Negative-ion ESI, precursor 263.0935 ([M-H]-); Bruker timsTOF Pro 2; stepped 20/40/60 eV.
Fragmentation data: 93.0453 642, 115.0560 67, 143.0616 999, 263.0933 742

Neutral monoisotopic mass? 264.1011
Which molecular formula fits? C15H12N4O
Proposed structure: O=C(Nc1ccncc1)c1c[nH]nc1-c1ccccc1
